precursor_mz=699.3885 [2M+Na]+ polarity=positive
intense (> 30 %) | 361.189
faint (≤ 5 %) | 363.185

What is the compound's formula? C21H26N2O2
Annotate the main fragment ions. 361.189 C21H26N2NaO2+
MS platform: Bruker timsTOF Pro 2
Which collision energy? 40 eV
Collision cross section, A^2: 267.8
